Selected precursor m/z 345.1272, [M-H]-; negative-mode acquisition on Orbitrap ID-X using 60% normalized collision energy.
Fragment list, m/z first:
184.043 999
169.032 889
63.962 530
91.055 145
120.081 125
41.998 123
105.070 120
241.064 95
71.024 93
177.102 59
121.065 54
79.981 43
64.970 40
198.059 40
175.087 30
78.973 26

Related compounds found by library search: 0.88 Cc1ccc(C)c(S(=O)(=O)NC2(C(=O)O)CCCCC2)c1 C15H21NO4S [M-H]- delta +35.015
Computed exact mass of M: 346.1351
Neutral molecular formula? C18H22N2O3S
Assign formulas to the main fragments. 241.064 C10H13N2O3S-; 184.043 C8H10NO2S-; 169.032 C8H9O2S-; 120.081 C8H10N-; 105.070 C8H9-; 91.055 C7H7-; 63.962 O2S-; 41.998 CNO-
Which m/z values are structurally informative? 41.998 = cyanate
Output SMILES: Cc1ccc(C)c(S(=O)(=O)NCC(=O)NCCc2ccccc2)c1
